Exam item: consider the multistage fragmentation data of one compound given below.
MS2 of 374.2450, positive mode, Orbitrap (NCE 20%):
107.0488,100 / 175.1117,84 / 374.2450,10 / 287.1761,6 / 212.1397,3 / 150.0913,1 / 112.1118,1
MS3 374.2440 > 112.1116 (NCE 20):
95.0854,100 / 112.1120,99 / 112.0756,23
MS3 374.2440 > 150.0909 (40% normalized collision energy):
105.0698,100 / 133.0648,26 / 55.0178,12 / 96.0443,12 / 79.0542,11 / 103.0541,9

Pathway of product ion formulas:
C21H32N3O3+ -(C14H18N2O3)-> C7H14N+
C21H32N3O3+ -(C12H20N2O2)-> C9H12NO+
Q: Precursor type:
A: [M+H]+
Q: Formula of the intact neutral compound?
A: C21H31N3O3
Q: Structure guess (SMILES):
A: O=C(NCc1ccc(OC2CCCC2)cc1)N1CCC(N2CCOCC2)C1
